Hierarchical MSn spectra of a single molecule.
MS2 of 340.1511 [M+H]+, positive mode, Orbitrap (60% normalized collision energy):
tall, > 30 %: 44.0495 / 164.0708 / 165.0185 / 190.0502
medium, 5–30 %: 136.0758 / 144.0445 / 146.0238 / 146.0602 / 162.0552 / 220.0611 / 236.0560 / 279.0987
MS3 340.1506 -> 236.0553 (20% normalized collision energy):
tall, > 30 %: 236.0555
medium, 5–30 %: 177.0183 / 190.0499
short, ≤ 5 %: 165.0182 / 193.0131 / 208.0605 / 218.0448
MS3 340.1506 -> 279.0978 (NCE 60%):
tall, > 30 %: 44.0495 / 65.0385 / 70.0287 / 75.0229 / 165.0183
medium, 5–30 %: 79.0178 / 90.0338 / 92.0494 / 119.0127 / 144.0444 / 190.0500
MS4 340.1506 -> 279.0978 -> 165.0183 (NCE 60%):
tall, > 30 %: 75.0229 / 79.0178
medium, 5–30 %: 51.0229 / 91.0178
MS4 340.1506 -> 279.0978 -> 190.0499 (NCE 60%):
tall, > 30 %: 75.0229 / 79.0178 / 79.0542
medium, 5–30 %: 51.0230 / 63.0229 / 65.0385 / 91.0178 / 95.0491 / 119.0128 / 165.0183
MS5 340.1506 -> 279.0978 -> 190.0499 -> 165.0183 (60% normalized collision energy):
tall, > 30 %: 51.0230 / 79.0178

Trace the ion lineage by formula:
C15H22N3O6+ -(C2H7NO)-> C13H15N2O5+ -(C3H7NO2)-> C10H8NO3+
1. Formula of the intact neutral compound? C15H21N3O6
2. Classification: Benzene and substituted derivatives / Benzoic acids and derivatives
3. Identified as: LM 22A4
4. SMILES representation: O=C(NCCO)c1cc(C(=O)NCCO)cc(C(=O)NCCO)c1
